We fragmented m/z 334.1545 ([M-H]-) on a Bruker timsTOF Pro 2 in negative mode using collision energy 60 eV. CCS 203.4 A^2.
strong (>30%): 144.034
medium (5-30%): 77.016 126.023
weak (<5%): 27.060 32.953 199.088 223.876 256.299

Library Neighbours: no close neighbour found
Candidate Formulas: C18H20F3N3 (+2.5 ppm), C12H22F5N3O2 (-4.3 ppm), C20H21N3O2 (-4.8 ppm); 35 CHNOPSFCl formulas within 10 ppm
Formula: C20H21N3O2
Smiles: Cc1noc(-c2ccc(C(=O)NC(C)CCc3ccccc3)cc2)n1
